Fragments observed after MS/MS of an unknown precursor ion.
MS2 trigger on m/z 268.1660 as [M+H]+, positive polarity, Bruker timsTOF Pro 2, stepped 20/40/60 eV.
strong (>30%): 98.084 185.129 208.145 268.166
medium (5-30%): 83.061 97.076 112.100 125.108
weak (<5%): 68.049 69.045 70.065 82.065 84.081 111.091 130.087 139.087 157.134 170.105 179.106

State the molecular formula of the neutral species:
C13H21N3O3
Enter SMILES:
COC(=O)C(C)N1CCN(Cc2cc(C)on2)CC1
